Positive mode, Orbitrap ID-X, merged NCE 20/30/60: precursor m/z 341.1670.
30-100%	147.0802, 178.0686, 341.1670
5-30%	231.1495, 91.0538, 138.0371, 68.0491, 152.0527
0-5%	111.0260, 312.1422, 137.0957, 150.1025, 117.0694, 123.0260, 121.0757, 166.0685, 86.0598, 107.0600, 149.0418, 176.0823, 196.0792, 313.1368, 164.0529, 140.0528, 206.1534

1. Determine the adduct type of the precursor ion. [M+H]+
2. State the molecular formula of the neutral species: C20H24N2OS
3. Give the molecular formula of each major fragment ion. 231.1495 C14H19N2O+, 178.0686 C10H12NS+, 147.0802 C10H11O+, 138.0371 C7H8NS+, 91.0538 C7H7+
4. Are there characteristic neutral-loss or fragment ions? 91.0538 = benzyl/tropylium
5. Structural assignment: CCCc1ccc(C(=O)N2CC(N3CCc4sccc4C3)C2)cc1
